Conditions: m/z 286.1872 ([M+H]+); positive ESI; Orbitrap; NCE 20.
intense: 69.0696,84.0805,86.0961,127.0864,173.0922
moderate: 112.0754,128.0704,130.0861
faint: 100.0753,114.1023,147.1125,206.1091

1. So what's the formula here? C12H23N5O3
2. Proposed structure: C(CNC(=O)NCCCCC(N)C(=O)O)CC1(C)N=N1
3. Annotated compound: DiZPK
